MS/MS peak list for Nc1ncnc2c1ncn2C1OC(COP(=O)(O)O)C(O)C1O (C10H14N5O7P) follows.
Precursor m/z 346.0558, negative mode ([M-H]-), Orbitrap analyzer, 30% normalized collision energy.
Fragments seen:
78.9588 100 O3P-
96.9694 40 H2O4P-
134.0470 12 C5H4N5-
138.9800 3 C2H4O5P-
150.9799 6 C3H4O5P-
192.9901 3 C5H6O6P-
211.0009 5 C5H8O7P-
346.0549 10 C10H13N5O7P-
